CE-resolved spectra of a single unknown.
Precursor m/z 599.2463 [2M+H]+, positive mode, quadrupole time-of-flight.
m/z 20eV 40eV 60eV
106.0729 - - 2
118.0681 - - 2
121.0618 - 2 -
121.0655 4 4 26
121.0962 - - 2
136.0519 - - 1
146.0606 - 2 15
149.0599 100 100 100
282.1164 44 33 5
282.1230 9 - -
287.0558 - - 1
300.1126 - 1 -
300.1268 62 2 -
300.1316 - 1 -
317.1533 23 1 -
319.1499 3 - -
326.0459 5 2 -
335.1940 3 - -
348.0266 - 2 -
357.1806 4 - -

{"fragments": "300.1268 C14H22NO4S+; 282.1164 C14H20NO3S+; 149.0599 C9H9O2+; 146.0606 C9H8NO+; 121.0655 C8H9O+", "formula": "C14H21NO4S", "smiles": "Cc1cc(CNS(=O)(=O)CC(C)(C)C)ccc1C(=O)O", "name": "4-[(2,2-dimethylpropanesulfonamido)methyl]-2-methylbenzoic acid"}
